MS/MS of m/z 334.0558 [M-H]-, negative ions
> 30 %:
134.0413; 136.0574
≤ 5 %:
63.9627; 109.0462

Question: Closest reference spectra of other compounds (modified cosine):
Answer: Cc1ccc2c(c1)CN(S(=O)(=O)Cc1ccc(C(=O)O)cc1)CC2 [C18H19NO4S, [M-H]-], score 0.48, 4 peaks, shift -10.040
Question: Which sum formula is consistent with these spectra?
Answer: C16H14FNO4S
Question: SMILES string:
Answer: Cc1ccc(S(=O)(=O)N2CCc3ccc(F)cc32)cc1C(=O)O
Question: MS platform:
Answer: Bruker timsTOF Pro 2
Question: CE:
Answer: 60 eV
Question: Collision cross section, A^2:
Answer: 172.2
